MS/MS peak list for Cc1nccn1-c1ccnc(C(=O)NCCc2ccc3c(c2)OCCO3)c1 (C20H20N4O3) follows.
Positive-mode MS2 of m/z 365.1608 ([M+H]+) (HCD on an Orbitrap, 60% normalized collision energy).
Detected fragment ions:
309.1348[19] 280.1085[3] 216.1008[8] 215.0929[16] 204.0768[4] 203.0928[9] 191.0689[9] 176.0819[12] 166.0373[4] 163.0753[4] 160.0869[20] 159.0790[100] 158.0712[15] 144.0556[3] 134.0474[16] 119.0603[9] 107.0491[4] 92.0494[2] 91.0541[6] 83.0603[16]
